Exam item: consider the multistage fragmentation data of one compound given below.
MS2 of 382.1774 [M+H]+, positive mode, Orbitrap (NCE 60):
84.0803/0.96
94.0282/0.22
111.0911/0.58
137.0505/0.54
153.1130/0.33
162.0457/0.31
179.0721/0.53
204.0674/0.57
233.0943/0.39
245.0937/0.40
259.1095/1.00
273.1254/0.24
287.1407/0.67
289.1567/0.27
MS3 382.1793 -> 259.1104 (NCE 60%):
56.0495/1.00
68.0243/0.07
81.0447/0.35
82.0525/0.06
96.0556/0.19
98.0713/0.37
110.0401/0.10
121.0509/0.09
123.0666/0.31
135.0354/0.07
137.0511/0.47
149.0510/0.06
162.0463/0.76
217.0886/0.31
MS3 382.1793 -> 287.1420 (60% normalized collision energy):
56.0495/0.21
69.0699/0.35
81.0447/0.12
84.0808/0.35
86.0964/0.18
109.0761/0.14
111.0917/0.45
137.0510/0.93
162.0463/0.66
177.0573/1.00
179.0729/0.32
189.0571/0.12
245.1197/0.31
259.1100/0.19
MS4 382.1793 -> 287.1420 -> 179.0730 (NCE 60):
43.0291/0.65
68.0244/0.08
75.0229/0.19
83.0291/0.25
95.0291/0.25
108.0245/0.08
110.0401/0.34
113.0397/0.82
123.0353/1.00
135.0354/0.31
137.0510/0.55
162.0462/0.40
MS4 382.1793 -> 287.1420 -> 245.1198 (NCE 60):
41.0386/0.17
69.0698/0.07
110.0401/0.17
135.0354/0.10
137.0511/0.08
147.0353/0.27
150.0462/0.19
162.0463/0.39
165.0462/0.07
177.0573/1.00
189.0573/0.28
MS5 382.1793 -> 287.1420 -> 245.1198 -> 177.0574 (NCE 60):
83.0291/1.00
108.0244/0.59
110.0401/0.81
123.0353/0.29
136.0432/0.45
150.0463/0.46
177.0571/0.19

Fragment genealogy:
C19H21FN7O+ -(C7H9NO)-> C12H12FN6+
C19H21FN7O+ -(C5H5NO)-> C14H16FN6+ -(CH2N2)-> C13H14FN4+
Question: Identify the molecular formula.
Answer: C19H20FN7O
Question: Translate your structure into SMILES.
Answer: Fc1ccc(Nc2nc(NN=Cc3ccco3)nc(N3CCCCC3)n2)cc1
